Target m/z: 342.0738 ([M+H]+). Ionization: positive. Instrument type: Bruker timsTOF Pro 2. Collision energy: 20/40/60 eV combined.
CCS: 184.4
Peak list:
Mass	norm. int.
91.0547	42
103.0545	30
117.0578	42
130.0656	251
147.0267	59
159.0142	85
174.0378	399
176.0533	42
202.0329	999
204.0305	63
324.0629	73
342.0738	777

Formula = C17H15N3OS2
Smiles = Cc1ccc(-c2nc(C(=O)Nc3nc4c(s3)CCC4)cs2)cc1
